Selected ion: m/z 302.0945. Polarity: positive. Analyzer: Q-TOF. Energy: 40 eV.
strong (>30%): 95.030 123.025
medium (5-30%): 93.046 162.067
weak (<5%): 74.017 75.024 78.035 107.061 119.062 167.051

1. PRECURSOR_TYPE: [M+H]+
2. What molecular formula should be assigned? C15H12FN3O3
3. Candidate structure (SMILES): O=C(OCCn1nc2ccccn2c1=O)c1cccc(F)c1
